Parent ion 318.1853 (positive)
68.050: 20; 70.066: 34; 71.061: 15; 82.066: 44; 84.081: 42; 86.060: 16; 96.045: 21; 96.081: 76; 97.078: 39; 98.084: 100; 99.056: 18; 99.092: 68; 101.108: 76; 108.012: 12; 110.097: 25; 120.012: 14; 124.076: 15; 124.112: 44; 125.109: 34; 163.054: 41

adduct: [M+H]+
neutral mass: 317.1773
formula: C14H27N3O3S
precursor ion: C14H28N3O3S+
fragments: 163.054 C5H11N2O2S+; 124.112 C8H14N+; 101.108 C5H13N2+; 99.092 C5H11N2+; 98.084 C5H10N2+; 96.081 C6H10N+; 84.081 C5H10N+; 82.066 C5H8N+
smiles: CN(C)S(=O)(=O)CC(=O)N1CCCN(C2CCCC2)CC1
instrument: Bruker timsTOF Pro 2
collision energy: 60 eV
ccs: 167.6
